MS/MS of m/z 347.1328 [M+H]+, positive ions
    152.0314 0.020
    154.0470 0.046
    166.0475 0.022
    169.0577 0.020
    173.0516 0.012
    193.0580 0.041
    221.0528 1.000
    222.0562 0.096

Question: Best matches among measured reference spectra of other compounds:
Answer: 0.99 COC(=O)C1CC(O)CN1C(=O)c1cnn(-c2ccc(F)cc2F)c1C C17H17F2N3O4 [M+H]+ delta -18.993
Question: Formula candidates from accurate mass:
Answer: C17H16F2N4O2 (+4.0 ppm), C10H24FN4O4PS (+4.4 ppm), C14H26ClF2O3P (-6.0 ppm), C16H18N4O5 (-6.3 ppm), C15H26Cl2F2O2 (-6.6 ppm); 79 CHNOPSFCl formulas within 10 ppm
Question: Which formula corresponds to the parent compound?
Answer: C17H16F2N4O2
Question: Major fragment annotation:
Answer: 221.0528 C11H7F2N2O+, 193.0580 C10H7F2N2+
Question: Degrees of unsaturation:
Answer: 11
Question: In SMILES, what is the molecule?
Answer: Cc1cc(CN(C)C(=O)c2cnn(-c3ccc(F)cc3F)c2C)no1
Question: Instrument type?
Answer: Bruker timsTOF Pro 2
Question: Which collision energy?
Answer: 40 eV
